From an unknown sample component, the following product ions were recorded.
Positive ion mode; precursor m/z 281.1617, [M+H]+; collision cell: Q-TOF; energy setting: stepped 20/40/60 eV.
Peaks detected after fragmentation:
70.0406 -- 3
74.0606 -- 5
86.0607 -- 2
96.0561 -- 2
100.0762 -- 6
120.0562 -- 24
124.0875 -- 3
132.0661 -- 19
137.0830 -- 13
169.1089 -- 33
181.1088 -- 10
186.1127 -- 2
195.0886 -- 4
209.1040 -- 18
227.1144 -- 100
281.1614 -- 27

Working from [M+H]+: M = 281.1617 - 1.0073 = 280.1544 Da.
Candidate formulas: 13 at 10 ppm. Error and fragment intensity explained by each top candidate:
C11H25N2O4P -2.7 ppm, 100%
C13H20N4O3 +3.2 ppm, 100%
C12H25ClN2O3 -3.4 ppm, 84%
C11H22F2N4S +3.9 ppm, 60%
C11H17FN8 -5.7 ppm, 90%
Coverage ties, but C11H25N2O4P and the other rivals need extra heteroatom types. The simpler C13H20N4O3 is right (+3.2 ppm; RDBE 6).
Breaking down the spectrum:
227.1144 C9H15N4O3+, loss of C4H6
209.1040 C9H13N4O2+, loss of C4H8O
169.1089 C7H13N4O+, loss of C6H8O2
132.0661 C5H10NO3+, loss of C8H11N3
120.0562 C6H6N3+, loss of C7H15NO3
Bond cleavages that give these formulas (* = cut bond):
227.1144 *OCC(=O)N1CC(OC)CC1c1ncn[nH]1
209.1040 *CC(=O)N1CC(OC)CC1c1ncn[nH]1
169.1089 *N1CC(OC)CC1c1ncn[nH]1
Everything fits COC1CC(c2ncn[nH]2)N(C(=O)COCC2CC2)C1, a C13H20N4O3 molecule.
